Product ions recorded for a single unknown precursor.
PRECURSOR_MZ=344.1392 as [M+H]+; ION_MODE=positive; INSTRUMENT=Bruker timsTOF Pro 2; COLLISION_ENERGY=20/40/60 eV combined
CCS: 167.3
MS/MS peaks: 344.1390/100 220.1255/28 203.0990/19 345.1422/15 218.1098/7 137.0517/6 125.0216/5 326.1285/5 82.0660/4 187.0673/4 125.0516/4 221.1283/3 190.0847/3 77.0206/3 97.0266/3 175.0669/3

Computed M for [M+H]+: 344.1392 - 1.0073 = 343.1319
Candidate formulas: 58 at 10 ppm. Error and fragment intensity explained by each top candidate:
C11H15F2N9O2 +0.7 ppm, 87%
C13H21N5O4S +1.5 ppm, 87%
C16H17F4N3O +3.3 ppm, 87%
C18H18FN3O3 -3.8 ppm, 87%
Spectrum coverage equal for C16H17F4N3O and C11H15F2N9O2. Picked C16H17F4N3O, +3.3 ppm, RDBE 8.
Main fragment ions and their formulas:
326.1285 C16H16F4N3+, loss of water (H2O)
125.0216 C4H4F3O+, loss of C12H14FN3
97.0266 C3H4F3+, loss of C13H14FN3O
82.0660 C5H8N+, loss of C11H10F4N2O
77.0206 C3H3F2+, loss of C13H15F2N3O
The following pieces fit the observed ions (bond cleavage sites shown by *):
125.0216 *C(=O)CCC(F)(F)F
97.0266 *CCC(F)(F)F
82.0660 *C1CCN(*)CC1
On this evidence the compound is 4,4,4-trifluoro-1-[4-(4-fluoro-1H-1,3-benzodiazol-2-yl)piperidin-1-yl]butan-1-one (C16H17F4N3O), SMILES O=C(CCC(F)(F)F)N1CCC(c2nc3c(F)cccc3[nH]2)CC1.
